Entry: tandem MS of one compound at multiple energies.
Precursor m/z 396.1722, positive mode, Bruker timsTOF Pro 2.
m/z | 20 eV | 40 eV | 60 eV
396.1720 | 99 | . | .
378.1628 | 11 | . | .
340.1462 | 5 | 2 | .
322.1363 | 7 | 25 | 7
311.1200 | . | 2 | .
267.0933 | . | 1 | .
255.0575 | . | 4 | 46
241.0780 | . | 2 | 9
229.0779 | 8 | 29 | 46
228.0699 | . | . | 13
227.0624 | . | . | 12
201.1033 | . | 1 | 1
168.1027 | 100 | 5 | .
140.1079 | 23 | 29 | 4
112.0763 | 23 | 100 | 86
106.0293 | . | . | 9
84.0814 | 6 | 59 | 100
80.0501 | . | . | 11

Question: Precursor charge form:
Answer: [M+H]+
Question: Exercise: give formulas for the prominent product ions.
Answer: 378.1628 C22H21FN3O2+, 322.1363 C19H17FN3O+, 255.0575 C14H8FN2O2+, 229.0779 C13H10FN2O+, 228.0699 C13H9FN2O+, 227.0624 C13H8FN2O+, 140.1079 C8H14NO+, 112.0763 C6H10NO+
Question: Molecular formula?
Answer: C22H22FN3O3
Question: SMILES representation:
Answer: CCC(=O)N1CCCC(C(=O)Nc2ccc3nc(-c4ccc(F)cc4)oc3c2)C1
